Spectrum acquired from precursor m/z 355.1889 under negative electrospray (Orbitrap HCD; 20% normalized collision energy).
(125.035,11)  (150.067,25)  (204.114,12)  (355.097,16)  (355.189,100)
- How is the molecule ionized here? [M-H]-
- Formulas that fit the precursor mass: C18H24N6O2 (+0.3 ppm), C14H29FN2O7 (+0.8 ppm), C16H33ClO6 (-1.1 ppm), C16H34FO3PS (+3.2 ppm); 24 CHNOPSFCl formulas within 5 ppm
- Write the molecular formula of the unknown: C18H24N6O2
- Propose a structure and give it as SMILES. Cc1cn[nH]c1C(=O)N1CCN(C(=O)c2[nH]ncc2C)C2CCCCC21
